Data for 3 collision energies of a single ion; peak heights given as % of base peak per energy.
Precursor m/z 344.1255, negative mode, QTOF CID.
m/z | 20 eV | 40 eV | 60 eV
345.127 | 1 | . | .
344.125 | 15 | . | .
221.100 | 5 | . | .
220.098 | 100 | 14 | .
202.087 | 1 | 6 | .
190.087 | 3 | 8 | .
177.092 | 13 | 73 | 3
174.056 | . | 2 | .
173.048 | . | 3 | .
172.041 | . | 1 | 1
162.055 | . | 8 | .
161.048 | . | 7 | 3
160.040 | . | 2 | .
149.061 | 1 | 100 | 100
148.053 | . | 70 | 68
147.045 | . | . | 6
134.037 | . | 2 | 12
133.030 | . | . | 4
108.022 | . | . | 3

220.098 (C12H14NO3-) dominates at low energy and 149.061 (C9H9O2-) at high energy.
Ion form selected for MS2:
[M-H]-
Identify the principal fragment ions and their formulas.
220.098 C12H14NO3-; 177.092 C11H13O2-; 149.061 C9H9O2-; 148.053 C7H6N3O-; 134.037 C6H4N3O-
Molecular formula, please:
C17H19N3O5
Best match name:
2-[3-(8-ethoxy-3,4-dihydro-2H-1-benzopyran-3-amido)-1H-pyrazol-1-yl]acetic acid
What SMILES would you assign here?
CCOc1cccc2c1OCC(C(=O)Nc1ccn(CC(=O)O)n1)C2
